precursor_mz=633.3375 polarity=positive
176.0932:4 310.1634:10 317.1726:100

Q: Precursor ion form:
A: [2M+H]+
Q: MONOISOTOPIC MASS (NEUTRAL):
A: 316.1648
Q: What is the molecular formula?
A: C15H20N6O2
Q: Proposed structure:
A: Cn1nnnc1-c1cccc(NC(=O)CNC(=O)C(C)(C)C)c1
Q: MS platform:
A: Bruker timsTOF Pro 2
Q: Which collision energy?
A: 20 eV
Q: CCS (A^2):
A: 244.1
